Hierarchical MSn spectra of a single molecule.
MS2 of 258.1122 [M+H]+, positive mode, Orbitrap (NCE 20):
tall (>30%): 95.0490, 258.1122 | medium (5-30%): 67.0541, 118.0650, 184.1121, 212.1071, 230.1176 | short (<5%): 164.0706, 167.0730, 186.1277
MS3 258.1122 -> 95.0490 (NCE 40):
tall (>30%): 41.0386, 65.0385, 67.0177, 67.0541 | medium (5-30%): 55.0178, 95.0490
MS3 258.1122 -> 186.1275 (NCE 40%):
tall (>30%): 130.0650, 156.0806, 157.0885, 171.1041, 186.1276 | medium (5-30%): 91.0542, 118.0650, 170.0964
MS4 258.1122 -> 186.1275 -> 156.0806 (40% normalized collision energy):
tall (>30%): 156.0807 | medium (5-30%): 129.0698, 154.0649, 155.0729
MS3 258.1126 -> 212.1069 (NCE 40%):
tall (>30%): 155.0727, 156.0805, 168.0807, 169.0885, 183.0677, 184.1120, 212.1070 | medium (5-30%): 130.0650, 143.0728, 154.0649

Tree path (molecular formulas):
C15H16NO3+ -(C9H9NO2)-> C6H7O+
C15H16NO3+ -(C2O3)-> C13H16N+ -(C2H6)-> C11H10N+
C15H16NO3+ -(CH2O2)-> C14H14NO+
- Molecular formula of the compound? C15H15NO3
- What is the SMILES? C1C(C(=O)O)c2ccccc2N1C(=O)C1CC12CC2
